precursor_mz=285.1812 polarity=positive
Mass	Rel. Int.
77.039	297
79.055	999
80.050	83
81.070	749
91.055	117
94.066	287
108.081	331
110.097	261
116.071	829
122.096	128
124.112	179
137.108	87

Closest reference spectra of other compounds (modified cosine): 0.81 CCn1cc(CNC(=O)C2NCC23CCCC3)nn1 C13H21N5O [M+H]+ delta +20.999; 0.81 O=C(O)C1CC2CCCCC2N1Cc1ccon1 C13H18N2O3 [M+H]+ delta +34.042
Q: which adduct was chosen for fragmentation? [M+H]+
Enter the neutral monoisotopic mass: 284.1736
Formula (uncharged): C14H24N2O4
Write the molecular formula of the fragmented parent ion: C14H25N2O4+
Peak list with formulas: 116.071 C5H10NO2+; 81.070 C6H9+; 79.055 C6H7+
What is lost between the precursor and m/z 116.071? C9H15NO2
Give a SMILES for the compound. COCC(=O)N1CCN(C(=O)COC)C2CCCCC21
Which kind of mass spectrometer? Bruker timsTOF Pro 2
CE: 60 eV
Collision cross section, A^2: 161.3
